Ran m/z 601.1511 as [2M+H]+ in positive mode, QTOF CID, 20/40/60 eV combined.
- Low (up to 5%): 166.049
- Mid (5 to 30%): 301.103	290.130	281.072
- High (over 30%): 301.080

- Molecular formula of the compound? C13H11F3N2O3
- Molecular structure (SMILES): O=C(c1ccc2oc(=O)[nH]c2c1)N1CCCC1C(F)(F)F
